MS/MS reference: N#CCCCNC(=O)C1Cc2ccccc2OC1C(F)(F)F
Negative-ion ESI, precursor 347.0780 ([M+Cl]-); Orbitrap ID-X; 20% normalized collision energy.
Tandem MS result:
251.0823|73 271.0885|44 291.0946|22 311.1013|100 347.0782|21
